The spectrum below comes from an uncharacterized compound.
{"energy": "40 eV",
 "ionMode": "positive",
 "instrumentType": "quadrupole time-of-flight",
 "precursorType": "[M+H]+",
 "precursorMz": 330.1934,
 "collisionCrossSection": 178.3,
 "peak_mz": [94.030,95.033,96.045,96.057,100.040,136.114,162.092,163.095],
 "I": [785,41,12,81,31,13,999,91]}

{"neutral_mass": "329.1852", "precursor_ion": "C17H24N5O2+", "fragments": "162.092 C10H12NO+; 96.057 C4H6N3+; 94.030 C5H4NO+", "formula": "C17H23N5O2", "rdbe": "9", "groups": "amide, methoxy, pyrrolidine", "smiles": "COC1CC(c2ncn[nH]2)N(C(=O)c2cccn2C2CCCC2)C1"}
